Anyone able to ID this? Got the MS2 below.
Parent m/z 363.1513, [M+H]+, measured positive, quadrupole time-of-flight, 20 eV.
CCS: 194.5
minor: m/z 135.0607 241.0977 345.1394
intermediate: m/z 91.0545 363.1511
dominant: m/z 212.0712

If [M+H]+ is correct, the neutral compound is 363.1513 - 1.0073 = 362.1440 Da.
Mass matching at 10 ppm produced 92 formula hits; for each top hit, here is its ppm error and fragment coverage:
C19H20F2N2O3 -0.5 ppm, 100%
C22H19FN2O2 +2.7 ppm, 100%
C12H17F3N8O2 +3.8 ppm, 100%
Same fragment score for C22H19FN2O2 and C19H20F2N2O3; reported formula C22H19FN2O2 (error +2.7 ppm, RDBE 14).
Formulas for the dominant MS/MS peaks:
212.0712 C13H10NO2+, loss of C9H10FN
135.0607 C9H8F+, loss of C13H12N2O2
91.0545 C7H7+, loss of C15H13FN2O2; benzyl/tropylium
Which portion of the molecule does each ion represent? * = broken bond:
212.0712 *C(=O)c1cccn(Cc2ccccc2)c1=O
135.0607 *C1CC1c1cccc(F)c1
91.0545 *Cc1ccccc1
Output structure O=C(NC1CC1c1cccc(F)c1)c1cccn(Cc2ccccc2)c1=O, formula C22H19FN2O2.
